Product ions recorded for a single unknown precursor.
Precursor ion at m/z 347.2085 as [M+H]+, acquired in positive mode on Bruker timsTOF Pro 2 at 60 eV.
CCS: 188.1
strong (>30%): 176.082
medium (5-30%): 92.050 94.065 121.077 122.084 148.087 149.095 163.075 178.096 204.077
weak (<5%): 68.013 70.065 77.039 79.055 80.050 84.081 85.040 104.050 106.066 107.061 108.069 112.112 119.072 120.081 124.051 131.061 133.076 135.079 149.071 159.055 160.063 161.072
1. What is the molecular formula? C18H26N4O3
2. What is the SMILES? COC1CCN(C(=O)Cc2c(C)nc3cc(=O)[nH]n3c2C)CC1(C)C
3. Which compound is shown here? 6-[2-(4-methoxy-3,3-dimethylpiperidin-1-yl)-2-oxoethyl]-5,7-dimethyl-1H,2H-pyrazolo[1,5-a]pyrimidin-2-one
